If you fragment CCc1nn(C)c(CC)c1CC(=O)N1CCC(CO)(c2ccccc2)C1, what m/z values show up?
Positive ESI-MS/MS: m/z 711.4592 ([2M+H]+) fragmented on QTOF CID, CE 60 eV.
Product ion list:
(151.1235 29),(160.1113 7),(178.1242 22),(356.2335 100)
